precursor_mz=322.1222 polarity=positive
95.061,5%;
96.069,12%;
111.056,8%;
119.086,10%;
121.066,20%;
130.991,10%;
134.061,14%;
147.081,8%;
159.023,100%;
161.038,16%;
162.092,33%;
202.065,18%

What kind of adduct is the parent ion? [M+H]+
Computed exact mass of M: 321.1147
Give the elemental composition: C15H19N3O3S
Fragmentation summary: 162.092 C10H12NO+; 134.061 C8H8NO+; 121.066 C8H9O+
Moieties: sulfonamide; benzene ring; pyrazole
Identify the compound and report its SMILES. CCn1cc(S(=O)(=O)N2CCOc3ccc(C)cc3C2)cn1
Identified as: 4-[(1-ethyl-1H-pyrazol-4-yl)sulfonyl]-7-methyl-2,3,4,5-tetrahydro-1,4-benzoxazepine
Which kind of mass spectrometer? Bruker timsTOF Pro 2
Collision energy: 40 eV
CCS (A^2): 168.8
